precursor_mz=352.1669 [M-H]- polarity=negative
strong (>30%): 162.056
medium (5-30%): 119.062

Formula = C20H23N3O3
Precursor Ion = C20H22N3O3-
Fragments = 162.056 C9H8NO2-, 119.062 C7H7N2-
Groups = amide; methoxy; benzene ring; pyridine; pyrrolidine
Smiles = COc1c(C)ccc(NC(=O)C2CCCN2C(=O)c2ccccn2)c1C
Instrument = Bruker timsTOF Pro 2
Collision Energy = 40 eV
Ccs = 186.9
